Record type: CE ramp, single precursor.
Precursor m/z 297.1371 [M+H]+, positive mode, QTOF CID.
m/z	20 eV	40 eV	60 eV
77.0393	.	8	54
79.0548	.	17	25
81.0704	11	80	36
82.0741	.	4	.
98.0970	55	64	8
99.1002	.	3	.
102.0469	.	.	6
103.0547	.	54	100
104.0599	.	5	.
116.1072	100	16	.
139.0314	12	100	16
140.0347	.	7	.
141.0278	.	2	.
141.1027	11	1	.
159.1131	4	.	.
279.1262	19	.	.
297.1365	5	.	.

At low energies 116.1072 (C6H14NO+) dominates the spectrum; 103.0547 (C8H7+) does so at high energies.
Formula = C15H21ClN2O2
Smiles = CC(NC(=O)NCC1CCCC1O)c1ccccc1Cl
